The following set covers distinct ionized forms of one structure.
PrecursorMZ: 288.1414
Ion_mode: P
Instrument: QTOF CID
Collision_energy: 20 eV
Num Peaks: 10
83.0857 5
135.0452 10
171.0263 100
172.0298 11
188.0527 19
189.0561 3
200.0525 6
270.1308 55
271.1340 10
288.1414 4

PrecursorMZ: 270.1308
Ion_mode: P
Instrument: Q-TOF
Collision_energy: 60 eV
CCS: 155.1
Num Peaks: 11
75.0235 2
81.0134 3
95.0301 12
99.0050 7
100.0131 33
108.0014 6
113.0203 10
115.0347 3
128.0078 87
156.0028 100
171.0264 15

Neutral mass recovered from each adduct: 287.1341 from 288.1414 as [M+H]+, 287.1341 from 270.1308 as [M+H-H2O]+.
FORMULA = C14H19F2NO3
FRAGMENTS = from the [M+H]+ precursor, 270.1308 C14H18F2NO2+; 200.0525 C9H8F2NO2+; 188.0527 C8H8F2NO2+; 171.0263 C8H5F2O2+; 83.0857 C6H11+
SMILES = COc1c(F)ccc(F)c1C(=O)NCCC(O)C(C)C
